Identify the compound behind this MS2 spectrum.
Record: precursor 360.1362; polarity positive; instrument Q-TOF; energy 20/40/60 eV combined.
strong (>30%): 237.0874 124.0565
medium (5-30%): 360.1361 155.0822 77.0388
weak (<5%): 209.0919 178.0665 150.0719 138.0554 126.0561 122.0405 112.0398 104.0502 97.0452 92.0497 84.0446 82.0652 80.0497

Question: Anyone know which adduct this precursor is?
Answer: [M+H]+
Question: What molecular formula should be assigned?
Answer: C18H18FN3O4
Question: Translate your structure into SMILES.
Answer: O=C(C1CC(=O)N(c2ccccc2F)C1)N1CC(c2cc(CO)on2)C1
